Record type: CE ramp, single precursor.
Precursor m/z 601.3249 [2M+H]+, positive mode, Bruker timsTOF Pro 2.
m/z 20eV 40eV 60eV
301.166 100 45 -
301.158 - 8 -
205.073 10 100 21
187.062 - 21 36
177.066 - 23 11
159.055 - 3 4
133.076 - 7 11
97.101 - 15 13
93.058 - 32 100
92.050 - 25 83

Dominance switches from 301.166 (C16H21N4O2+) to 93.058 (C6H7N+) across the collision energy range.
FORMULA	C16H20N4O2
SMILES	O=C(OCC1CCCCC1)c1cn(Cc2cccnc2)nn1
